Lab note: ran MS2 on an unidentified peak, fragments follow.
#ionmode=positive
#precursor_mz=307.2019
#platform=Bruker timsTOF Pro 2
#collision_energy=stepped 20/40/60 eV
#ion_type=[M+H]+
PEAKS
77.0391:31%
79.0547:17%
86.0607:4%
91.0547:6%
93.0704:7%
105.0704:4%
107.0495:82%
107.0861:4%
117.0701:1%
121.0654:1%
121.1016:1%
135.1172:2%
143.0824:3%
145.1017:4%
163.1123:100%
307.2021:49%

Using [M+H]+, the arithmetic 307.2019 - 1.0073 gives 306.1946 Da for M.
Candidates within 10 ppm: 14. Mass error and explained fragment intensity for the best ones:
C17H26N2O3 +0.9 ppm, 100%
C10H23FN8O2 +6.0 ppm, 53%
C13H22N8O +9.7 ppm, 99%
Checked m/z 143.0824 again - fits C6H11N2O2+ under C17H26N2O3, nothing fits under C13H22N8O.
Top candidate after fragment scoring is C17H26N2O3 at +0.9 ppm with RDBE 6.
Fragment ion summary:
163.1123 C11H15O+, loss of C6H12N2O2
145.1017 C11H13+, loss of C6H14N2O3
107.0495 C7H7O+, loss of C10H20N2O2
105.0704 C8H9+, loss of C9H18N2O3
93.0704 C7H9+, loss of C10H18N2O3
91.0547 C7H7+, loss of C10H20N2O3; benzyl/tropylium
86.0607 C4H8NO+, loss of C13H19NO2
79.0547 C6H7+, loss of C11H20N2O3
77.0391 C6H5+, loss of C11H22N2O3; phenyl
All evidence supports C17H26N2O3 with the connectivity CNC(=O)C1CN(Cc2cccc(OCC(C)C)c2)CCO1.
No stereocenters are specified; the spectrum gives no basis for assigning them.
